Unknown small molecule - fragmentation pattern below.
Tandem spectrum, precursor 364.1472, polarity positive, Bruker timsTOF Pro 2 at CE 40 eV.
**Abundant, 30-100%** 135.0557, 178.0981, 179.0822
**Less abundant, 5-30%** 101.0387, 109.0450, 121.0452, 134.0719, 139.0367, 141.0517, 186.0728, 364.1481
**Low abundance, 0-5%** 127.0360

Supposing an [M+H]+ ion, M works out to 364.1472 - 1.0073 = 363.1399 Da.
Entry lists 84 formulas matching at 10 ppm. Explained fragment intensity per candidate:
C18H19F2N3O3 +1.3 ppm, 100%
C15H20F3N3O4 -1.8 ppm, 100%
C14H18FN9S +2.6 ppm, 100%
C10H18FN9O5 -4.3 ppm, 100%
Coverage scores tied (C18H19F2N3O3, C15H20F3N3O4); formula set to C18H19F2N3O3 (+1.3 ppm, RDBE 10).
How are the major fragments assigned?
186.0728 C9H10F2NO+, loss of C9H10N2O2
141.0517 C8H7F2+, loss of C10H13N3O3
139.0367 C8H5F2+, loss of C10H15N3O3
135.0557 C7H7N2O+, loss of C11H13F2NO2
121.0452 C8H6F+, loss of C10H14FN3O3
Here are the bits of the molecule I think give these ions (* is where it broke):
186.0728 *NC1(c2c(F)cccc2F)COC1
Identity: rac-(5R,7S)-N-[3-(2,6-difluorophenyl)oxetan-3-yl]-5,7-dimethyl-1H,4H,5H,7H-pyrano[3,4-c]pyrazole-3-carboxamide, C18H19F2N3O3, structure N(C(=O)c1n[nH]c2c1CC(C)OC2C)C1(c2c(F)cccc2F)COC1.
